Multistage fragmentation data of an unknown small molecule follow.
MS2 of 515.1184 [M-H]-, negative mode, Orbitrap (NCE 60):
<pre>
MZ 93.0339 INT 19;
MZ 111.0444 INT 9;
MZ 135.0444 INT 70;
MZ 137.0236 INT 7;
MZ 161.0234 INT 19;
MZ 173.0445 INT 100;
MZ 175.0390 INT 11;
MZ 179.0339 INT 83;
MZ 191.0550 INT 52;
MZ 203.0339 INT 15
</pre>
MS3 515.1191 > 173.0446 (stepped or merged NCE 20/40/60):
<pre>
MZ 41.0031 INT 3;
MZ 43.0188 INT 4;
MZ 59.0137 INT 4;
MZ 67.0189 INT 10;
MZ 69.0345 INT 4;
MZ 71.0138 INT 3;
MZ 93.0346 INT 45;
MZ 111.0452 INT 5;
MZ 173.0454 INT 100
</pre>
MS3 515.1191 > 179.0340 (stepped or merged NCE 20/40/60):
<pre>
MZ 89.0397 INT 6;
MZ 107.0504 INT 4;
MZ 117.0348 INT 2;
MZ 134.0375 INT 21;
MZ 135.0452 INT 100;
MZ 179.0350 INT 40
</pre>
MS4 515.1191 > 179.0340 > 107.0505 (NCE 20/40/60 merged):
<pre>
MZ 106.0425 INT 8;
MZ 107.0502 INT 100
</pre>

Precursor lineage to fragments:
C25H23O12- -(C18H14O7)-> C7H9O5-
C25H23O12- -(C16H16O8)-> C9H7O4- -(C2O3)-> C7H7O-
1. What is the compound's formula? C25H24O12
2. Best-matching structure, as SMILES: O=C(C=Cc1ccc(O)c(O)c1)OC1C(O)CC(OC(=O)C=Cc2ccc(O)c(O)c2)(C(=O)O)CC1O
3. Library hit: 1,4-Dicaffeoylquinic acid
